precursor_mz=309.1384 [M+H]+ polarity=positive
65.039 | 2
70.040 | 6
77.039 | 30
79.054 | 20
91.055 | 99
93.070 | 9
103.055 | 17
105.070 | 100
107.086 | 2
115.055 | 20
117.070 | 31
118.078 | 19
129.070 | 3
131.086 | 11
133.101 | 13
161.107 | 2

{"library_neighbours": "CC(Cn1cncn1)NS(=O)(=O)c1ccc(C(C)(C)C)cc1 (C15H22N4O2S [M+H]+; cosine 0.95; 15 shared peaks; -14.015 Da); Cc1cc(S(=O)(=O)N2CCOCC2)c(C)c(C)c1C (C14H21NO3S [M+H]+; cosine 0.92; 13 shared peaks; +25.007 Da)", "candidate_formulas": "C14H20N4O2S (+1.4 ppm), C11H18F2N4O4 (+4.9 ppm), C14H17FN4O3 (+8.6 ppm); 33 CHNOPSFCl formulas within 10 ppm", "formula": "C14H20N4O2S", "fragments": "117.070 C9H9+, 115.055 C9H7+, 77.039 C6H5+", "groups": "sulfonamide; benzene ring", "smiles": "CC(C)(C)c1ccc(S(=O)(=O)NCCn2cnnc2)cc1", "instrument": "Bruker timsTOF Pro 2", "collision_energy": "60 eV", "ccs": "180.1"}
